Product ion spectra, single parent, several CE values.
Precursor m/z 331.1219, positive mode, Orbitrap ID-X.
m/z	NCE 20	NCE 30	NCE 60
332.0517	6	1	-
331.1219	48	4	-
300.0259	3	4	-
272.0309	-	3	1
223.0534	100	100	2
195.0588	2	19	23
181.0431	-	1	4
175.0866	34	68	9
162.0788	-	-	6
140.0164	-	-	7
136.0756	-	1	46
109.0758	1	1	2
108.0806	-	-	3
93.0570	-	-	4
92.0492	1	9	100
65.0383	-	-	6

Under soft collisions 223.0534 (C10H11N2O2S+) leads; under hard collisions 92.0492 (C6H6N+) leads.
{"adduct": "[M+H]+", "formula": "C16H18N4O2S", "smiles": "C1Sc2nc(CC)cc(=O)n2C1CC(=O)NCc1ccncc1"}
